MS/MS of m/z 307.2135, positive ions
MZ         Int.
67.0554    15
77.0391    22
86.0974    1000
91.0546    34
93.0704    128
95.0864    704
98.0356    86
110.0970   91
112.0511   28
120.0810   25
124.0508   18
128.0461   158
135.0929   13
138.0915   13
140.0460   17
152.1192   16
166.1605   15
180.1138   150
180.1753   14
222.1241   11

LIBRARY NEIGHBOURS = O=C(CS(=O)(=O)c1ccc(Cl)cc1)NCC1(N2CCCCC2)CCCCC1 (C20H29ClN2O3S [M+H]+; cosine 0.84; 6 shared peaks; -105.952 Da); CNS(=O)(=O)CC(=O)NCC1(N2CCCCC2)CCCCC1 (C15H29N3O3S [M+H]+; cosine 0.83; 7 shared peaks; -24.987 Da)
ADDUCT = [M+H]+
CANDIDATE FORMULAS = C13H27FN4O3 (-1.6 ppm), C16H26N4O2 (+2.1 ppm), C15H30O6 (+6.5 ppm), C13H30N4O2S (-8.9 ppm), C11H24F2N8 (-9.7 ppm); 11 CHNOPSFCl formulas within 10 ppm
FORMULA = C16H26N4O2
FRAGMENTS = 180.1138 C9H14N3O+; 128.0461 C4H6N3O2+; 95.0864 C7H11+; 93.0704 C7H9+; 86.0974 C5H12N+
SMILES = n1oc(C)nc1C(=O)NCC1(N2CCCCC2)CCCCC1
NAME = 5-methyl-N-{[1-(piperidin-1-yl)cyclohexyl]methyl}-1,2,4-oxadiazole-3-carboxamide
INSTRUMENT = Bruker timsTOF Pro 2
COLLISION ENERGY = 40 eV
CCS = 172.9
